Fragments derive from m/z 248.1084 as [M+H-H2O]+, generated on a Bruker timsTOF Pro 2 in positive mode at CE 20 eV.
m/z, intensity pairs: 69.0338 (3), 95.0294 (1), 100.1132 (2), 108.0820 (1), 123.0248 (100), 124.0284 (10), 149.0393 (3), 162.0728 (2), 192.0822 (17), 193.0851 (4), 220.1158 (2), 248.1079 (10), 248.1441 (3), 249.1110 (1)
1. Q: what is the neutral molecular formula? C14H16FNO3
2. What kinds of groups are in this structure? carboxylic acid; amide; benzene ring; aryl fluoride
3. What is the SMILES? CC(CN(C(=O)c1ccccc1F)C1CC1)C(=O)O
4. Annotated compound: 3-[N-cyclopropyl-1-(2-fluorophenyl)formamido]-2-methylpropanoic acid
